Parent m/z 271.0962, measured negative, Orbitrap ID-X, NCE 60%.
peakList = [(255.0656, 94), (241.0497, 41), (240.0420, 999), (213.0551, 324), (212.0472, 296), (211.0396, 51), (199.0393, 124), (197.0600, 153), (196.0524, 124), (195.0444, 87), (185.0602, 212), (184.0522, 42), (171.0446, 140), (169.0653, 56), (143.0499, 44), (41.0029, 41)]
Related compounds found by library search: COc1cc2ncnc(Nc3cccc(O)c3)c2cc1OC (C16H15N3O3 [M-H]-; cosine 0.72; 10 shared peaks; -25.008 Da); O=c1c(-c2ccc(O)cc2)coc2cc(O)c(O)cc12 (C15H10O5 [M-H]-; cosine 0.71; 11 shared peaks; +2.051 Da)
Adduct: [M-H]-
Which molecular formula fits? C16H16O4
What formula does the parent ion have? C16H15O4-
Calculate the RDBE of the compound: 9
Chemical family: Phenylpropanoids and polyketides > Stilbenes
Structural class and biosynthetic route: Shikimates and Phenylpropanoids / Stilbenoids / Monomeric stilbenes
Q: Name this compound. 3'-Hydroxypterostilbene
Structural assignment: COc1cc(C=Cc2ccc(O)c(O)c2)cc(OC)c1
Occurrence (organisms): Sphaerophysa salsula
